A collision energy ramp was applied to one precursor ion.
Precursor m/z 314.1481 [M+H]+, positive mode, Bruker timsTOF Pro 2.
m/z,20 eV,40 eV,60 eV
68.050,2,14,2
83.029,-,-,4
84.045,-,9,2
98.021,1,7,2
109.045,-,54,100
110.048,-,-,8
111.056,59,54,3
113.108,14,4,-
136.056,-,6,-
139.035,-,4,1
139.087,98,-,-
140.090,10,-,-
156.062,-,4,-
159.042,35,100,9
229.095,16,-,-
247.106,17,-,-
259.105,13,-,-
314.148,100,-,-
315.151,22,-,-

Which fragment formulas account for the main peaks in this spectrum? 259.105 C12H14F3N2O+, 247.106 C11H14F3N2O+, 229.095 C11H12F3N2+, 159.042 C8H6F3+, 139.087 C7H11N2O+, 113.108 C6H13N2+, 111.056 C5H7N2O+, 68.050 C4H6N+
Which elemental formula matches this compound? C15H18F3N3O
Inferred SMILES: CCN(CC(C)C#N)C(=O)NC(c1ccccc1)C(F)(F)F
